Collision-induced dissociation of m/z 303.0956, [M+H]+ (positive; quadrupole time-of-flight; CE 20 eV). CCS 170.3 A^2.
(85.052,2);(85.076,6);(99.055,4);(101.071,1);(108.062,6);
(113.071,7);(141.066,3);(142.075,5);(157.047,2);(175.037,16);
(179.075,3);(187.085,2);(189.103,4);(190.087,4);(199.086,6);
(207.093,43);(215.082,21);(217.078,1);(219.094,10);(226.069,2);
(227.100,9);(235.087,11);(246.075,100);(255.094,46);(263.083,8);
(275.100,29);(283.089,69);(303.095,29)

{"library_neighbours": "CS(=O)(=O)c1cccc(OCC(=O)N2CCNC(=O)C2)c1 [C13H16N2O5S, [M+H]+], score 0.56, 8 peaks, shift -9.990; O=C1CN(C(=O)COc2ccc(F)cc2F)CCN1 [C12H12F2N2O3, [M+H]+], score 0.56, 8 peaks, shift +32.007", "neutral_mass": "302.0878", "formula": "C13H13F3N2O3", "fragments": "283.089 C13H13F2N2O3+; 255.094 C12H13F2N2O2+; 246.075 C11H11F3NO2+", "smiles": "O=C1CN(C(=O)COc2cccc(C(F)(F)F)c2)CCN1", "name": "4-{2-[3-(trifluoromethyl)phenoxy]acetyl}piperazin-2-one"}
